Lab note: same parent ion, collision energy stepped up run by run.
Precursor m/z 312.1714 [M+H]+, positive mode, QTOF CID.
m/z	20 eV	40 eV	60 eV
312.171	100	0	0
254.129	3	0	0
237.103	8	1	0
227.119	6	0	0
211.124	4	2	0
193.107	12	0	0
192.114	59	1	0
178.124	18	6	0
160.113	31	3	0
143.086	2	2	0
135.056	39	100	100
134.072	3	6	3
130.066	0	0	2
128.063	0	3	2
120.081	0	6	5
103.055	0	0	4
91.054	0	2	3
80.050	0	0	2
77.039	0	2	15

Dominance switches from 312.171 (C18H22N3O2+) to 135.056 (C7H7N2O+) across the collision energy range.
FRAGMENTS: 192.114 C10H14N3O+; 178.124 C11H16NO+; 160.113 C11H14N+; 135.056 C7H7N2O+; 77.039 C6H5+
FORMULA: C18H21N3O2
SMILES: CC1COC(c2ccccc2)CN1C(=O)c1n[nH]c2c1CCC2
